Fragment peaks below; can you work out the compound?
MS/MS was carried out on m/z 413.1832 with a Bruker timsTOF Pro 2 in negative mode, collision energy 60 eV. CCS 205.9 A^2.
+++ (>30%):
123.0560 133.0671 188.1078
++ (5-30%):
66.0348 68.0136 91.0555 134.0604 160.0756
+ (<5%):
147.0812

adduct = [M+HCOO]-
formula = C20H24N4O3
smiles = Cc1ccc(C(=O)NC2CCN(C(=O)c3cc(C(N)=O)cn3C)CC2)cc1
name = 1-methyl-5-[4-(4-methylbenzamido)piperidine-1-carbonyl]-1H-pyrrole-3-carboxamide
